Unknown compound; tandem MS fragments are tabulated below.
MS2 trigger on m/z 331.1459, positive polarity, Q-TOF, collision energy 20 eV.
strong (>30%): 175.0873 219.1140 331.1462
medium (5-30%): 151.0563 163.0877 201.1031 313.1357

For [M+H]+ the neutral molecule weighs 331.1459 - 1.0073 = 330.1386.
Accurate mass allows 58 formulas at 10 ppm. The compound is C18H19FN2O3 (+2.0 ppm, 10 rings plus double bonds).
Main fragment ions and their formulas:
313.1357 C18H18FN2O2+, loss of water (H2O)
151.0563 C9H8FO+, loss of C9H12N2O2
Annotated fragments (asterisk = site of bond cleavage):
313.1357 *C(COc1ccccc1F)Cn1c(=O)n(CC)c2ccccc21
151.0563 *CC(*)COc1ccccc1F
Answer: C18H19FN2O3, CCn1c(=O)n(CC(O)COc2ccccc2F)c2ccccc21
